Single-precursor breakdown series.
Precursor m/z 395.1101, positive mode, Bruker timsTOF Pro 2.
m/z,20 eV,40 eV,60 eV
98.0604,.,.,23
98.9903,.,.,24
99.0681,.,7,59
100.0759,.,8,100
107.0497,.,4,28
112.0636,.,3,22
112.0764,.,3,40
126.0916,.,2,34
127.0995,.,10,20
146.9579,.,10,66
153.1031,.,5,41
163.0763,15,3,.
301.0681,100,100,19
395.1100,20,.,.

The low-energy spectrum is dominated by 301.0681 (C12H17N2O3S2+), the high-energy spectrum by 100.0759 (C5H10NO+).
1. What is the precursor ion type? [M+H]+
2. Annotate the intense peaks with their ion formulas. 301.0681 C12H17N2O3S2+, 163.0763 C10H11O2+, 153.1031 C8H13N2O+, 146.9579 C4H3O2S2+, 127.0995 C7H13NO+, 126.0916 C7H12NO+, 112.0764 C6H10NO+, 112.0636 C5H8N2O+
3. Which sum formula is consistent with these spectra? C18H22N2O4S2
4. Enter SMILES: O=C(CCCOc1ccccc1)N1CCN(S(=O)(=O)c2cccs2)CC1
5. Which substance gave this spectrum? 4-phenoxy-1-[4-(thiophene-2-sulfonyl)piperazin-1-yl]butan-1-one
